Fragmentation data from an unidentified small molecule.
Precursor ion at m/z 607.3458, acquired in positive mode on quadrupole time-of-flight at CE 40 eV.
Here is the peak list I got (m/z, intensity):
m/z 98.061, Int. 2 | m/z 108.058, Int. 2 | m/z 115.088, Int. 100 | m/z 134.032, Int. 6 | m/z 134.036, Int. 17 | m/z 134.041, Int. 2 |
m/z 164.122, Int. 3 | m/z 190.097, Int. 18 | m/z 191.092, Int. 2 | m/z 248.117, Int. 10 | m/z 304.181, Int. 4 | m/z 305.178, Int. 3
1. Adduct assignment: [2M+H]+
2. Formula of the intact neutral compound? C15H21N5O2
3. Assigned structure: CC(C)(C)n1cc(C#N)cc1NC(=O)NCC1CCC(=O)N1
